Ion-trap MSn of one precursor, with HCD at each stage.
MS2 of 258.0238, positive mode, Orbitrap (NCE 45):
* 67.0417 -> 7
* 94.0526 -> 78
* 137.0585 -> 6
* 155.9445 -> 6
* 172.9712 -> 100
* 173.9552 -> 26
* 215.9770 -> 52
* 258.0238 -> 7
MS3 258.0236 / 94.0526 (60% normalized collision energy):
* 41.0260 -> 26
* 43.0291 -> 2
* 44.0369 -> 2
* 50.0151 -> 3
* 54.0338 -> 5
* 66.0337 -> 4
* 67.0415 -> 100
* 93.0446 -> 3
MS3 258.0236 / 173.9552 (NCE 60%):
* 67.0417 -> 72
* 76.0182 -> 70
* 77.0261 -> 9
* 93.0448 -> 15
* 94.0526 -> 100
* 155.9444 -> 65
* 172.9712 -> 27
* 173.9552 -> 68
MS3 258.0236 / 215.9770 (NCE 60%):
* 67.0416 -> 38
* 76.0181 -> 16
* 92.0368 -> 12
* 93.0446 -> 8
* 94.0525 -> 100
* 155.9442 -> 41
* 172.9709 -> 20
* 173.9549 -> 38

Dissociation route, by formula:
C9H13BrN3O+, minus C4H7BrNO gives C5H6N2+
C9H13BrN3O+, minus C3H6 gives C6H7BrN3O+
1. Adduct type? [M+H]+
2. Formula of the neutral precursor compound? C9H12BrN3O
3. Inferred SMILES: CC(C)NC(=O)c1cc(N)ncc1Br
